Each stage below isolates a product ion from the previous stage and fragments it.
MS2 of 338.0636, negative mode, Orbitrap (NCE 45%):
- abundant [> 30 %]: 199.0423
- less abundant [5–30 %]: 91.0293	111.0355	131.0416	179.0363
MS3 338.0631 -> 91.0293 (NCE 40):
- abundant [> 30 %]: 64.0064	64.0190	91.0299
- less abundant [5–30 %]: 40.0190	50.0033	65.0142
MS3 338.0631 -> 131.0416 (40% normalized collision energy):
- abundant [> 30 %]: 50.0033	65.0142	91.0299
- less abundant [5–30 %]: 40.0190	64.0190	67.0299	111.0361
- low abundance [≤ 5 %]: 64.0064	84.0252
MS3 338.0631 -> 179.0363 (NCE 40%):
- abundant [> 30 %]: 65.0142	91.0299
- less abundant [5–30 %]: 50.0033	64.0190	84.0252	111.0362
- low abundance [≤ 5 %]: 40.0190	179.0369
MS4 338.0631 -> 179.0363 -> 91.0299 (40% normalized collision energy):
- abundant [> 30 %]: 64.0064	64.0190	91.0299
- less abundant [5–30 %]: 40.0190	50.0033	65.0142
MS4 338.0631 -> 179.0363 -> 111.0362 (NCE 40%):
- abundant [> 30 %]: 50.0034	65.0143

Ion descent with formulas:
C12H10F2N7OS- -(C7H7F2N5OS)-> C5H3N2-
1. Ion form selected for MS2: [M-H]-
2. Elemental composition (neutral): C12H11F2N7OS
3. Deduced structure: Cn1cc(-c2nsc(NC(=O)c3ccn(CC(F)F)n3)n2)cn1
